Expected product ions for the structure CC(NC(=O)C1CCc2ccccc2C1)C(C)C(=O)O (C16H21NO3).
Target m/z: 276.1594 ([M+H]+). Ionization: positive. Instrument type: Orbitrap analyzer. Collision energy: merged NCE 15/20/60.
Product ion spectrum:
mz,intensity
44.0494,26
55.0540,16
83.0490,10
91.0538,49
100.0756,34
116.0616,7
118.0862,38
129.0695,9
131.0853,100
202.1227,16
258.1489,74
276.1596,33
